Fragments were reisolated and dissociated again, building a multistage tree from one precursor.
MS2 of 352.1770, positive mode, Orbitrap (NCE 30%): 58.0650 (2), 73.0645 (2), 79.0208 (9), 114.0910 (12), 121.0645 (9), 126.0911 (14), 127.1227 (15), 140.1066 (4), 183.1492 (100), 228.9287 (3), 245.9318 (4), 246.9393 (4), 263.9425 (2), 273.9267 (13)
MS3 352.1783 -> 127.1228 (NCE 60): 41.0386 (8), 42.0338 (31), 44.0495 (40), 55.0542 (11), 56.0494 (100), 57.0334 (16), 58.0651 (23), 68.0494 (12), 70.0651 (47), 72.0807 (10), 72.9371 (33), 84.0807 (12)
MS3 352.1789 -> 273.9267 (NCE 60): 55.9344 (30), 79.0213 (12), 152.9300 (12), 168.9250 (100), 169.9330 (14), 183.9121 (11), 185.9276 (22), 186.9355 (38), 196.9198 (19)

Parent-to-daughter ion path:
C18H27ClN3O2+ -(C11H12ClNO2)-> C7H15N2+
1. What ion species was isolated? [M+H]+
2. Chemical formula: C18H26ClN3O2
3. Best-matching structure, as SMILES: C1CN(C(C)C(=O)Nc2cccc(Cl)c2C)CCCN1C(=O)CC
